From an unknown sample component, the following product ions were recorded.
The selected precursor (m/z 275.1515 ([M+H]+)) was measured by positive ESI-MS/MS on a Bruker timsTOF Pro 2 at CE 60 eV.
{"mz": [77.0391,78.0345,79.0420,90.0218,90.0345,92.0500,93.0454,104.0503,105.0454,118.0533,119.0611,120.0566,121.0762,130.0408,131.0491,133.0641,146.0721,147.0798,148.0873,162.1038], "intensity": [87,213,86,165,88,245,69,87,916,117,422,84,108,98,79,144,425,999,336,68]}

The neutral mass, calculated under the [M+H]+ assumption, is 275.1515 - 1.0073 = 274.1442 Da.
Even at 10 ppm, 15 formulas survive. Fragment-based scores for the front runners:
C12H23N2O3P -1.5 ppm, 18%
C14H18N4O2 +4.6 ppm, 100%
C9H19ClN8 +7.7 ppm, 17%
C9H16F2N8 -8.7 ppm, 89%
Of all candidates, C14H18N4O2 explains the product ions best (+4.6 ppm, RDBE 8).
Product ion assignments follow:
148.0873 C8H10N3+, loss of C6H9NO2
146.0721 C8H8N3+, loss of C6H11NO2
130.0408 C7H4N3+, loss of C7H15NO2
92.0500 C6H6N+, loss of C8H13N3O2
90.0345 C6H4N+, loss of C8H15N3O2
79.0420 C5H5N+, loss of C9H14N3O2
78.0345 C5H4N+, loss of C9H15N3O2
The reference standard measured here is 1-{1,6-dimethyl-1H-pyrazolo[3,4-b]pyridine-4-carbonyl}-3-methylpyrrolidin-3-ol, C14H18N4O2, Cc1cc(C(=O)N2CCC(C)(O)C2)c2cnn(C)c2n1.
